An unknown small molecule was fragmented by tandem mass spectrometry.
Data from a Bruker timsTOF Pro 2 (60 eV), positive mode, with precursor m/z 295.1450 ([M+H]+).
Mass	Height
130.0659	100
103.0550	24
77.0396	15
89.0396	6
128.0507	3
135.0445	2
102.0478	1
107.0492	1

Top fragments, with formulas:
130.0659 C9H8N+; 103.0550 C8H7+; 89.0396 C7H5+; 77.0396 C6H5+
What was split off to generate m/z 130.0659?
C9H11NO2
Formula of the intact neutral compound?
C18H18N2O2
Give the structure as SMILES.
CN(Cc1cccc2[nH]ccc12)C(=O)c1cccc(CO)c1
